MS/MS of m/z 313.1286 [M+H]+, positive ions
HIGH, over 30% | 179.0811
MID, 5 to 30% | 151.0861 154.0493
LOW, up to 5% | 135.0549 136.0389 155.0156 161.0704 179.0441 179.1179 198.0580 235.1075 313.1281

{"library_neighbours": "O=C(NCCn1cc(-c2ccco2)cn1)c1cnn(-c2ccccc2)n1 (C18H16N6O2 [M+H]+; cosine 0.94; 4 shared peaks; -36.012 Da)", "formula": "C16H16N4O3", "fragments": "179.0811 C9H11N2O2+; 151.0861 C8H11N2O+", "smiles": "Cn1cccc(C(=O)NCCn2cc(-c3ccco3)cn2)c1=O", "instrument": "Orbitrap ID-X", "collision_energy": "30% (normalized)"}
